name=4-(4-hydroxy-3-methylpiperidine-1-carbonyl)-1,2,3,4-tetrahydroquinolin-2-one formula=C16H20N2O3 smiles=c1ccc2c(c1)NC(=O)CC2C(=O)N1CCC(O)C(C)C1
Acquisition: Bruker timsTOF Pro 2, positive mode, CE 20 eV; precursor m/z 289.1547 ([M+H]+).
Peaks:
146.0609;100%
289.1556;87%
98.0972;31%
116.1082;24%
271.1454;22%
128.0505;3%
203.0823;2%
126.0927;2%
Ion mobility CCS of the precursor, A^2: 166.1
